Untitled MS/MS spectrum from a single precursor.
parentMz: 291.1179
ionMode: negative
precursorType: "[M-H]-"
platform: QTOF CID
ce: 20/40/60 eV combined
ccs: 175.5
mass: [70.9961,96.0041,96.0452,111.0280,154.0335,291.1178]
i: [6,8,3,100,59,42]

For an [M-H]- ion, the uncharged species has mass 291.1179 + 1.0073 = 292.1252 Da.
Taking C15H20N2O2S from the 29 candidates at 10 ppm (+2.1 ppm error, RDBE 7).
Interpreting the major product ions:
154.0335 C7H8NOS-, loss of C8H11NO
111.0280 C6H7S-, loss of C9H12N2O2
96.0041 C5H4S-, loss of C10H15N2O2
Product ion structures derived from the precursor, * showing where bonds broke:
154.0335 *NC(=O)c1cc(C)c(C)s1
111.0280 *c1cc(C)c(C)s1
The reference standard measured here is N-[1-(3,5-dimethyl-1,2-oxazol-4-yl)propyl]-4,5-dimethylthiophene-2-carboxamide, C15H20N2O2S, CCC(NC(=O)c1cc(C)c(C)s1)c1c(C)noc1C.
